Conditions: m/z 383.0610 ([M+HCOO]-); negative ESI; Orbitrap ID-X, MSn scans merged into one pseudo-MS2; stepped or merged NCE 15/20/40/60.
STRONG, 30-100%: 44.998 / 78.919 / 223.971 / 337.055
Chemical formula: C15H19BrN2O2. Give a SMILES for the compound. O=C(NC1CN(C2CCOCC2)C1)c1cccc(Br)c1.
